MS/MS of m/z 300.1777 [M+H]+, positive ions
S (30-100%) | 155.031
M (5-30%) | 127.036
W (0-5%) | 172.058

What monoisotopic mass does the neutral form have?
299.1697
Possible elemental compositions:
C11H21N7O3 (-0.5 ppm), C16H23F2NO2 (+2.5 ppm), C16H26FNOS (-5.0 ppm), C15H25NO5 (-9.5 ppm), C11H21F4N5 (-9.6 ppm); 17 CHNOPSFCl formulas within 10 ppm
Elemental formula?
C16H23F2NO2
Fragment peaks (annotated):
155.031 C8H5F2O+; 127.036 C7H5F2+
Hydrogen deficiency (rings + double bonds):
5
Compound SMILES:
c1(F)cc(F)c(C)cc1C(=O)NCC(CC)(CC)CCO
Instrument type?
Bruker timsTOF Pro 2
Energy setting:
40 eV
CCS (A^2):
167.7
